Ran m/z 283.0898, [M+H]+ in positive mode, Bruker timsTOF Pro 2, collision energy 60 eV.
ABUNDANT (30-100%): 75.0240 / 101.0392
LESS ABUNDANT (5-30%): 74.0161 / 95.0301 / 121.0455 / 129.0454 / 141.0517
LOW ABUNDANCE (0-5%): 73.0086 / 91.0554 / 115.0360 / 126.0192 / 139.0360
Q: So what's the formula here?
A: C13H12F2N2O3
Q: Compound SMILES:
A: COc1cc(C(=O)NC(C)c2c(F)cccc2F)on1
